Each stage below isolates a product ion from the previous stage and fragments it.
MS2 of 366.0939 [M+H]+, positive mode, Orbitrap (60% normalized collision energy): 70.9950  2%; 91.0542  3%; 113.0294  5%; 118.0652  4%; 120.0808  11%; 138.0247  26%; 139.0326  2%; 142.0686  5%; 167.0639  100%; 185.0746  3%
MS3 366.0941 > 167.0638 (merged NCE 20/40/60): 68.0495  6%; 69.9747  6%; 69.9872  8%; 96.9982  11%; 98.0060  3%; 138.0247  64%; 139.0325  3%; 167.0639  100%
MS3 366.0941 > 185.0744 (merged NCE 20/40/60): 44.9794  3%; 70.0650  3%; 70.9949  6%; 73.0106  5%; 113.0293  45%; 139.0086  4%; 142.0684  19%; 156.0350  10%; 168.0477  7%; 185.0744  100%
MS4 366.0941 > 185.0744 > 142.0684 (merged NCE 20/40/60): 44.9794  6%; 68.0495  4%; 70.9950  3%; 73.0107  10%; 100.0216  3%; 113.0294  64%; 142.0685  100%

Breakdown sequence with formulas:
C16H20N3O3S2+ -(C8H9NO3S)-> C8H11N2S+
C16H20N3O3S2+ -(C8H7NO2S)-> C8H13N2OS+ -(CHNO)-> C7H12NS+
Q: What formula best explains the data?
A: C16H19N3O3S2
Q: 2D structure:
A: CCCc1nc(C)c(C(=O)NS(=O)(=O)N2CCc3ccccc32)s1
